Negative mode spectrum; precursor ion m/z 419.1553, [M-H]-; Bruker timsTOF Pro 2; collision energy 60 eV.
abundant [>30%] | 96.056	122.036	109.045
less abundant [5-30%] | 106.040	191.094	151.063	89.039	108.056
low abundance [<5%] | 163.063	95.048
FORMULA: C20H25FN4O3S
SMILES: Cc1cc(NC(=O)CN(Cc2cccc(F)c2)C2CC2)n(C2CCS(=O)(=O)C2)n1
